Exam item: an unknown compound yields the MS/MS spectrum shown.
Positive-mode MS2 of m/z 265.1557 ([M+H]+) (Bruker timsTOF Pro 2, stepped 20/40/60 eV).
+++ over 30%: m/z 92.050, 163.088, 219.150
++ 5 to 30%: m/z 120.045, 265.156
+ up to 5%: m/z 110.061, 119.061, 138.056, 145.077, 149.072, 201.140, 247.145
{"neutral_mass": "264.1474", "precursor_ion": "C14H21N2O3+", "fragments": "219.150 C13H19N2O+, 163.088 C9H11N2O+, 120.045 C7H6NO+, 92.050 C6H6N+", "neutral_losses": "CH2O2 (formic acid (or H2O + CO)) to 219.150", "formula": "C14H20N2O3", "rdbe": "6", "groups": "carboxylic acid; amide; pyridine", "smiles": "CC(C)(C)CC(NC(=O)c1cccc(C)n1)C(=O)O"}
